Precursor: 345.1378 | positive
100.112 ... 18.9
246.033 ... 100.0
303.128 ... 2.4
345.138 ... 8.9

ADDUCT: [M+H]+
NEUTRAL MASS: 344.1307
FORMULA: C17H20N4O2S
FRAGMENTS: 246.033 C11H8N3O2S+, 100.112 C6H14N+
NAME: N-[5-(4-METHYLPIPERIDINE-1-CARBONYL)-3-(PYRIDIN-2-YL)-1,2-THIAZOL-4-YL]ACETAMIDE
SMILES: CC(=O)Nc1c(-c2ccccn2)nsc1C(=O)N1CCC(C)CC1
INSTRUMENT: Orbitrap ID-X
COLLISION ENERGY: 15% (normalized)
